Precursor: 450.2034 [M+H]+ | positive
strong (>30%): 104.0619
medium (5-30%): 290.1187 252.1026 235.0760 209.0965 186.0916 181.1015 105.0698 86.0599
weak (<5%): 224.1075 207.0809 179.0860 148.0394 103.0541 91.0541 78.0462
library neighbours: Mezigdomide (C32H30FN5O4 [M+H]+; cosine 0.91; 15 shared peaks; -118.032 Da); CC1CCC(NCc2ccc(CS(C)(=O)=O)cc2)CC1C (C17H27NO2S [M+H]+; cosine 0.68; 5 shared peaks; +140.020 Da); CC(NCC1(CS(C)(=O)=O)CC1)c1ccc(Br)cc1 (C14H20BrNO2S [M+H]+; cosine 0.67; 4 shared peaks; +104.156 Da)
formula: C25H27N3O5
fragments: 252.1026 C16H14NO2+; 235.0760 C16H11O2+; 209.0965 C15H13O+; 186.0916 C12H12NO+; 181.1015 C14H13+; 105.0698 C8H9+; 104.0619 C8H8+; 86.0599 C4H8NO+
diagnostic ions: 91.0541 = benzyl/tropylium
smiles: c1cc(OCc2ccc(CN3CCOCC3)cc2)c2c(c1)C(=O)N(C1CCC(=O)NC1=O)C2
name: Iberdomide
instrument: Orbitrap ID-X
collision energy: 60% (normalized)
